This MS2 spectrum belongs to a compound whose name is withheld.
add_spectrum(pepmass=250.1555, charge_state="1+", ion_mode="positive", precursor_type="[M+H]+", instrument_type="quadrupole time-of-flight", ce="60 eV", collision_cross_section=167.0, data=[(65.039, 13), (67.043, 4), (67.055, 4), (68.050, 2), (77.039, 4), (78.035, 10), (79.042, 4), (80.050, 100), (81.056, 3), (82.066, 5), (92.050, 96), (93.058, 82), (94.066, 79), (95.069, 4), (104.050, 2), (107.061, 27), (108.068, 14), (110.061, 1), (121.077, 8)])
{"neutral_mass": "249.1477", "fragments": "93.058 C6H7N+; 92.050 C6H6N+; 80.050 C5H6N+", "formula": "C13H19N3O2", "rdbe": "6", "smiles": "CN(Cc1cccnc1)C(=O)NC1CCOCC1", "name": "3-methyl-1-(oxan-4-yl)-3-[(pyridin-3-yl)methyl]urea"}
